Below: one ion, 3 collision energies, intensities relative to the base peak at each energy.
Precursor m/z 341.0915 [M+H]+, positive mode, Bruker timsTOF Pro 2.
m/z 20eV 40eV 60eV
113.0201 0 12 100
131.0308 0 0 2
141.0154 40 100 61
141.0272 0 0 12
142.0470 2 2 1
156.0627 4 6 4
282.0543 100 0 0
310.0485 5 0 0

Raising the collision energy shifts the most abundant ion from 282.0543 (C14H8F4NO+) to 113.0201 (C6H3F2+).
1. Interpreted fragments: 282.0543 C14H8F4NO+, 113.0201 C6H3F2+
2. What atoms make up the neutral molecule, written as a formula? C16H12F4N2O2
3. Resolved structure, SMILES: CNC(=O)C(NC(=O)c1cc(F)cc(F)c1)c1ccc(F)c(F)c1
